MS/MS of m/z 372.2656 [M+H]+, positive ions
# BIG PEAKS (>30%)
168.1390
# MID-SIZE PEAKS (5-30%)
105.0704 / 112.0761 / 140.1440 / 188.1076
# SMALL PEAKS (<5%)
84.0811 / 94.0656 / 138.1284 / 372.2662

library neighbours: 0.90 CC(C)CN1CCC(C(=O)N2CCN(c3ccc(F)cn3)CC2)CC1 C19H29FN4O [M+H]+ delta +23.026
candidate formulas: C15H33N9S (+1.0 ppm), C20H38NO3P (-1.6 ppm), C22H33N3O2 (+2.8 ppm), C11H33N9O5 (-5.8 ppm); 21 CHNOPSFCl formulas within 10 ppm
formula: C22H33N3O2
fragments: 188.1076 C12H14NO+; 168.1390 C10H18NO+; 140.1440 C9H18N+; 112.0761 C6H10NO+; 105.0704 C8H9+
name: 1-(2-methylpropyl)-N-({2-[(2-oxopyrrolidin-1-yl)methyl]phenyl}methyl)piperidine-4-carboxamide
smiles: CC(C)CN1CCC(C(=O)NCc2ccccc2CN2CCCC2=O)CC1
instrument: Bruker timsTOF Pro 2
collision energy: 40 eV
ccs: 194.7
